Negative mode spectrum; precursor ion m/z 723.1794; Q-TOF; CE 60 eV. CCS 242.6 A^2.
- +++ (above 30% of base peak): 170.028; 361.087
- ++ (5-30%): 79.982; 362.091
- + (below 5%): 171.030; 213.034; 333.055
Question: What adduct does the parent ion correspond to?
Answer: [2M-H]-
Question: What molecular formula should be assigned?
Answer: C17H18N2O5S
Question: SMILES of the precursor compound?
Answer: Cc1ccc(S(N)(=O)=O)cc1C(=O)NCc1ccc2c(c1)OCCO2
